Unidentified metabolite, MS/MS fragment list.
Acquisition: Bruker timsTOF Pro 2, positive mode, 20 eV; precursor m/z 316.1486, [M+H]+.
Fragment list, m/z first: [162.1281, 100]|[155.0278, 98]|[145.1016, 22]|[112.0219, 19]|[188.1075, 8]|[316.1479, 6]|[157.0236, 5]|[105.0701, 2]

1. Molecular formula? C17H21N3OS
2. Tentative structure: CCC1Cc2ccccc2CN1C(=O)NCc1nc(C)cs1
